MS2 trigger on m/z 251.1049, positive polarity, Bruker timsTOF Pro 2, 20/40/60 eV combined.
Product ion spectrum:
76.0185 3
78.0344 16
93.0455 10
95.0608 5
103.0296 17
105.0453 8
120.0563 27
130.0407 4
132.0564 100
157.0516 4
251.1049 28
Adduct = [M+H]+
Formula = C13H10N6
Smiles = N#Cc1cccnc1NCc1nnc2ccccn12
